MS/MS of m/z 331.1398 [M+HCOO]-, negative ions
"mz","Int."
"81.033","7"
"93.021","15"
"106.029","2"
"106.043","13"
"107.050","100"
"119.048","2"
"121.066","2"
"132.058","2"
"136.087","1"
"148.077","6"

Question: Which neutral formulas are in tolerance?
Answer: C12H24F2O3S (+0.6 ppm), C15H18N4O2 (-4.8 ppm), C8H20F2N6OS (+10.0 ppm); 25 CHNOPSFCl formulas within 10 ppm
Question: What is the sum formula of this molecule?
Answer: C15H18N4O2
Question: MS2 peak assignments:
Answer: 148.077 C9H10NO-; 107.050 C7H7O-; 106.043 C5H4N3-; 93.021 C3HN4-
Question: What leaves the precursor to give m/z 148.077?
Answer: C7H9N3O3
Question: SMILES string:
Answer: CCn1cc(NC(=O)NC2COc3ccccc3C2)cn1
Question: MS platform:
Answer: Bruker timsTOF Pro 2
Question: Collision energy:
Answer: 60 eV
Question: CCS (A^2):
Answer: 184.7
